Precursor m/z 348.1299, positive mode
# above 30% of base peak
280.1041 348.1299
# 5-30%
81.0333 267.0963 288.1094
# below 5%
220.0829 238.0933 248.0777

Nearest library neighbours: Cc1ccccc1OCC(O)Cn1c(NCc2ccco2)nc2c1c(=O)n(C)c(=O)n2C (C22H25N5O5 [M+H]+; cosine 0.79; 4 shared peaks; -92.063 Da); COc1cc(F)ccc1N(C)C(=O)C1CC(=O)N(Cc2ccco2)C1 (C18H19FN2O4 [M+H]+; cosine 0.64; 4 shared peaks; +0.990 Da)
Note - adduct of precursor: [M+H]+
Q: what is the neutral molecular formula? C15H17N5O5
Groups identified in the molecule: ester, methoxy, furan, imidazole, pyrimidine
Predicted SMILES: COC(=O)Cn1c(NCc2ccco2)nc2c1c(=O)n(C)c(=O)n2C
Which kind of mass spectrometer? Orbitrap ID-X
Energy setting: NCE 15%
